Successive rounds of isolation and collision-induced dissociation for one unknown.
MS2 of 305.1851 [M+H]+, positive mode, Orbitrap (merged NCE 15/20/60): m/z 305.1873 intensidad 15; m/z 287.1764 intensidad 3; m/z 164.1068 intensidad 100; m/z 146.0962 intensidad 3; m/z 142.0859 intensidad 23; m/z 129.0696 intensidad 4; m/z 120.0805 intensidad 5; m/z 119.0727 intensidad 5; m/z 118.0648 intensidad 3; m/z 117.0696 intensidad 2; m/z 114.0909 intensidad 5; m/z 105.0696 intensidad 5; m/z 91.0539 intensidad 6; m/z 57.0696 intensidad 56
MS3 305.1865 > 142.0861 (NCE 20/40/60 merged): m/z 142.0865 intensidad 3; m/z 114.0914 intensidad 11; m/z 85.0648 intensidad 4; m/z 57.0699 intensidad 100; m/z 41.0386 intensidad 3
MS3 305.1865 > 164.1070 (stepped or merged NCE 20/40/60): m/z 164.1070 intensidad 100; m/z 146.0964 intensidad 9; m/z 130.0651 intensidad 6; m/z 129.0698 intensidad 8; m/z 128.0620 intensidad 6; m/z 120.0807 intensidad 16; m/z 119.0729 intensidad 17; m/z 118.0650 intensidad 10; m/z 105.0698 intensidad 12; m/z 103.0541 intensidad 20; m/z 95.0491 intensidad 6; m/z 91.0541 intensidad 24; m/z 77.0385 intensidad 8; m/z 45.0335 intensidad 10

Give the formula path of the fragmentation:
C17H25N2O3+ -(C10H13NO)-> C7H12NO2+
C17H25N2O3+ -(C7H11NO2)-> C10H14NO+
formula: C17H24N2O3
smiles: CC(C)(C)C(=O)NCC(=O)N1CCOC(c2ccccc2)C1
